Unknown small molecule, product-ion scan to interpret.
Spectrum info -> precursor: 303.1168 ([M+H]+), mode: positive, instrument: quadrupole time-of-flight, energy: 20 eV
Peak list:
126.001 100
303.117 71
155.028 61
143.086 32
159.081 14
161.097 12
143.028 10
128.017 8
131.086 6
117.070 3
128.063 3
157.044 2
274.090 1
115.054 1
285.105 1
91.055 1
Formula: C16H18N2O2S
Smiles: Cc1nscc1C(=O)NCC1CCOC1c1ccccc1
